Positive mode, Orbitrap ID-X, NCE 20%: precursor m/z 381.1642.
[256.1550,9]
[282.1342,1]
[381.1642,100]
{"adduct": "[M+H]+", "formula": "C17H19F3N6O", "smiles": "N1(C(=O)NCC(F)(F)F)CC(CC)C(c2cnc3cnc4[nH]ccc4n23)C1", "name": "Upadacitinib"}
